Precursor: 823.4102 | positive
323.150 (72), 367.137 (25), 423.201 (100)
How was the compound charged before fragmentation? [2M+Na]+
Provide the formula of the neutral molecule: C21H28N4O4
Formula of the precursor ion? C42H56N8NaO8+
Proposed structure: Cc1noc(-c2ccccc2C(=O)NC2CCN(C(=O)OC(C)(C)C)C(C)C2)n1
MS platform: Bruker timsTOF Pro 2
Energy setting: 20/40/60 eV combined
CCS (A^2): 278.7
